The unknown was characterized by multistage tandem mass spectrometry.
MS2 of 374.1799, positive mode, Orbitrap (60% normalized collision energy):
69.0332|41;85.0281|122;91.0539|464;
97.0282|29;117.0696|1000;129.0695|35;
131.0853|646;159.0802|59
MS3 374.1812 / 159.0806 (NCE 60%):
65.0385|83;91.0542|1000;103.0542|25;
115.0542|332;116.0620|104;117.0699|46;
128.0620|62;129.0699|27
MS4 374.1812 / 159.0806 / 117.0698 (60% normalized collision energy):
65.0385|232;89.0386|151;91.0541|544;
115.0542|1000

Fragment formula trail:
C17H28NO8+, minus C6H17NO7 gives C11H11O+, minus C2H2O gives C9H9+
{"adduct": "[M+NH4]+", "formula": "C17H24O8", "class": "Fatty Acyls / Fatty acyl glycosides", "smiles": "OC1C(OC(CCc2ccccc2)CC(=O)O)OC(CO)C(O)C1O", "main_family": "Lamiaceae"}
